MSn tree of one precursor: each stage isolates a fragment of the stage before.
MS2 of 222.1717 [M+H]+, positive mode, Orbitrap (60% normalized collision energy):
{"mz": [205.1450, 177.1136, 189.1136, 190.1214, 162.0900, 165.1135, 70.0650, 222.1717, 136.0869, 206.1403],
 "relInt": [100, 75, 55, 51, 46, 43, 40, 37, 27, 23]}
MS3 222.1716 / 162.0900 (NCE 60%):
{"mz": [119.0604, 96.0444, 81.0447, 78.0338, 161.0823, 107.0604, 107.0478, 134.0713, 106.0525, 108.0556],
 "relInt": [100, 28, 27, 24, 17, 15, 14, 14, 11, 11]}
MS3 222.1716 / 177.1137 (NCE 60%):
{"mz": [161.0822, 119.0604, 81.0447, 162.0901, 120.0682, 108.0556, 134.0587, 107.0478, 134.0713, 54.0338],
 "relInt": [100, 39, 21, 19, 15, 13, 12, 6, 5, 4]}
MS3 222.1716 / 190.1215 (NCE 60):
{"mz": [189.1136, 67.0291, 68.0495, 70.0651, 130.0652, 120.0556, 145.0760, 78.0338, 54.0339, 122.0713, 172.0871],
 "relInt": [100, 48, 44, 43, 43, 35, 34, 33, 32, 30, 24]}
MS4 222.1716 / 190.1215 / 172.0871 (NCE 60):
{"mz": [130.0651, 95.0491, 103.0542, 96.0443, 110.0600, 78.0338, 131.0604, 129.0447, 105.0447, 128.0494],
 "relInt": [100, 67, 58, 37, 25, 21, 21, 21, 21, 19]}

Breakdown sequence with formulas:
C11H20N5+, minus C3H10N gives C8H10N4+
C11H20N5+, minus C2H7N gives C9H13N4+
C11H20N5+, minus CH6N gives C10H14N4+, minus H4N gives C10H10N3+
What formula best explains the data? C11H19N5
Compound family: Organic nitrogen compounds > Organonitrogen compounds > Amines
Structure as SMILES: CC(C)c1cc(N2CCC(N)C2)nc(N)n1
